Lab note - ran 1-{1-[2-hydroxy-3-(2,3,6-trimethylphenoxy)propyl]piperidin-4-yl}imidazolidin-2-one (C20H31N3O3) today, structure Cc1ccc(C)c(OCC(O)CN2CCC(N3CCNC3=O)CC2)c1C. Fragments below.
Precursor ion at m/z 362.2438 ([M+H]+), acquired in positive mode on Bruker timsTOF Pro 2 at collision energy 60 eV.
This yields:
large, > 30 %: [98.0971 [C6H12N+], 125.0718 [C6H9N2O+], 139.0874 [C7H11N2O+]]
medium, 5–30 %: [80.0506 [C5H6N+], 82.0657 [C5H8N+], 85.0404 [C3H5N2O+], 96.0813 [C6H10N+], 100.0764 [C5H10NO+], 119.0863 [C9H11+], 122.0971 [C8H12N+], 124.1126 [C8H14N+], 153.1037 [C8H13N2O+], 210.1611 [C11H20N3O+]]
small, ≤ 5 %: [86.0606 [C4H8NO+], 91.0545 [C7H7+], 160.0894]
CCS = 192.8
